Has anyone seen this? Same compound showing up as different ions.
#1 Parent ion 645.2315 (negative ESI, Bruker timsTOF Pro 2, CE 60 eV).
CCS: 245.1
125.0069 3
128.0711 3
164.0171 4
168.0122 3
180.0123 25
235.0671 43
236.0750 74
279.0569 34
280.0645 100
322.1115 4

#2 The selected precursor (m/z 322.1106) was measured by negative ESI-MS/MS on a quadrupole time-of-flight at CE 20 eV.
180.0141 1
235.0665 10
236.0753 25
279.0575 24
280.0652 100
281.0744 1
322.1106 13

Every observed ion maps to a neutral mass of 323.1194 from 645.2315 as [2M-H]-, 323.1179 from 322.1106 as [M-H]-.
Formula: C16H21NO4S
Fragments: from the [M-H]- precursor, 280.0652 C13H14NO4S-; 279.0575 C13H13NO4S-; 236.0753 C12H14NO2S-; 235.0665 C12H13NO2S-
Smiles: c1cc(C(=O)N2CCC(C)(C(=O)O)C2)ccc1S(=O)C(C)C
Name: 3-methyl-1-[4-(propane-2-sulfinyl)benzoyl]pyrrolidine-3-carboxylic acid
